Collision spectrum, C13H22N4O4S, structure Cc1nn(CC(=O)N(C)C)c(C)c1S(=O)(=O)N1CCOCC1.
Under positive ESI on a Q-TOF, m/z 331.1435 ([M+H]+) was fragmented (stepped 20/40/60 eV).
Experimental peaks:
strong (>30%): 198.070 [C8H12N3OS+] 244.076 [C9H14N3O3S+] 331.144 [C13H23N4O4S+]
medium (5-30%): 72.045 [C3H6NO+] 86.061 [C4H8NO+] 109.077 [C6H9N2+] 127.033 [C5H7N2S+] 170.076 [C7H12N3S+] 171.023 [C6H7N2O2S+] 173.039 [C6H9N2O2S+] 262.086
weak (<5%): 123.056 155.028 [C6H7N2OS+] 226.065 [C9H12N3O2S+] 246.092 [C9H16N3O3S+] 258.091 [C10H16N3O3S+]
CCS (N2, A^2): 178.0
